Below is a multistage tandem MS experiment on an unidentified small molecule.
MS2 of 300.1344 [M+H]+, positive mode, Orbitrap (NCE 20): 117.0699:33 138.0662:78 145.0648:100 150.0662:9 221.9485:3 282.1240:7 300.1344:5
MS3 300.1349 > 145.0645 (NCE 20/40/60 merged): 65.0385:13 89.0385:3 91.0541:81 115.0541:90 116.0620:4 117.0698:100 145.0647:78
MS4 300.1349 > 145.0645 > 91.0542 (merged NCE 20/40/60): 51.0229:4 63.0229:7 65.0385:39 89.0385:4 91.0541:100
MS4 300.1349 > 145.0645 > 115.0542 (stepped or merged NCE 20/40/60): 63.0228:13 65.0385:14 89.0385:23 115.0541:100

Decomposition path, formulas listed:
C16H18N3O3+ -(C6H9N3O2)-> C10H9O+ -(C3H2O)-> C7H7+
C16H18N3O3+ -(C6H9N3O2)-> C10H9O+ -(CH2O)-> C9H7+
Question: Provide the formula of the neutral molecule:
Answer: C16H17N3O3
Question: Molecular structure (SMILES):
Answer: c1(CC(CNC(=O)c2cc(C)ncn2)C(=O)O)ccccc1
